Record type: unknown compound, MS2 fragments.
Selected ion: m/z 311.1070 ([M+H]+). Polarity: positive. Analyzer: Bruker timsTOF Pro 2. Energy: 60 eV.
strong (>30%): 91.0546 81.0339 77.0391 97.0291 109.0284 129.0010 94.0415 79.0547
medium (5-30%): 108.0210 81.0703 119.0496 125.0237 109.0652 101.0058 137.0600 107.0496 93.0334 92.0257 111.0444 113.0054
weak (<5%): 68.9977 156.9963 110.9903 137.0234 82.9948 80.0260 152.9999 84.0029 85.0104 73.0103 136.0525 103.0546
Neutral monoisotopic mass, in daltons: 310.0987
Which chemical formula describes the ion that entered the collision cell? C14H19N2O4S+
Neutral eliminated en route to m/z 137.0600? C6H10N2O2S
What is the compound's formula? C14H18N2O4S
Write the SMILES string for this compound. CCOc1ccc(OCC)c(S(=O)(=O)n2ccc(C)n2)c1
